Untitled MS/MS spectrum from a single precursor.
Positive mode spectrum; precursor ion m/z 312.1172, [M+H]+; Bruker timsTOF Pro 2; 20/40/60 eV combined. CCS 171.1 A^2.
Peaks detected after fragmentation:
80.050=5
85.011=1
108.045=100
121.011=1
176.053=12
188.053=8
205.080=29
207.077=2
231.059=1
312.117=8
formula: C17H17N3OS
smiles: Cc1[nH]ccc1C(=O)NCCc1csc(-c2ccccc2)n1
